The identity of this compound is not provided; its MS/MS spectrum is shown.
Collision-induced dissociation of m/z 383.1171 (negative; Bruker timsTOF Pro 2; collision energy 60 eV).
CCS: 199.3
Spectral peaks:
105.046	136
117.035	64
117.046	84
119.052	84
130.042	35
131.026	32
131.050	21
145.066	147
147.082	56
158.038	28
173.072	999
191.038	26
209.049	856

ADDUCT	[M-H]-
FORMULA	C21H21ClN2O3
SMILES	O=C(CC1CCOc2ccccc21)Nc1cc(N2CCCC2=O)ccc1Cl
